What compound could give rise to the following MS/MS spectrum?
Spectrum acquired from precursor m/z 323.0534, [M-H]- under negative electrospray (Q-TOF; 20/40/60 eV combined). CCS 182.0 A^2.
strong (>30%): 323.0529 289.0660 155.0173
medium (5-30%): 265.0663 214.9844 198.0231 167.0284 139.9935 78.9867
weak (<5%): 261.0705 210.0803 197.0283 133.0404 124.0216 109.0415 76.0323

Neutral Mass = 324.0602
Precursor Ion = C14H15N2O3S2-
Fragments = 198.0231 C8H8NO3S-, 167.0284 C7H7N2OS-, 155.0173 C7H7O2S-, 139.9935 C6H4O2S-, 78.9867 CH3O2S-
Formula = C14H16N2O3S2
Rdbe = 8
Groups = amide; benzene ring; thiazole
Smiles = Cc1nc(C(C)NC(=O)c2ccc(S(C)(=O)=O)cc2)cs1
Name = 4-methanesulfonyl-N-[1-(2-methyl-1,3-thiazol-4-yl)ethyl]benzamide
